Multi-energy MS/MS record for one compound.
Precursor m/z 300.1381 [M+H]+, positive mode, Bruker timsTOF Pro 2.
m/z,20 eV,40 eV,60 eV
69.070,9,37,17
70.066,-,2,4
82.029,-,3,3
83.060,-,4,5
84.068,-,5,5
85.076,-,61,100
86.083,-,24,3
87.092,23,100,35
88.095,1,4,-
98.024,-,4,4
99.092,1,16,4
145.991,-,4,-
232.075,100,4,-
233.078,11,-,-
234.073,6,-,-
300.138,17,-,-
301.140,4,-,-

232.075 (C8H14N3O3S+) rules the low-energy spectrum, and 85.076 (C4H9N2+) rules the high-energy one.
Formula: C13H21N3O3S
Name: 1-(3-methylbut-2-en-1-yl)-4-[(1,2-oxazol-3-yl)methanesulfonyl]piperazine
Smiles: CC(C)=CCN1CCN(S(=O)(=O)Cc2ccon2)CC1
